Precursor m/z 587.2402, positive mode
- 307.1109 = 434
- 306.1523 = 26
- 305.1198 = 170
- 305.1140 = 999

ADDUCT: [2M+Na]+
NEUTRAL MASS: 282.1247
FORMULA: C13H19ClN4O
INSTRUMENT: Bruker timsTOF Pro 2
COLLISION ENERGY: 20 eV
CCS: 227.4
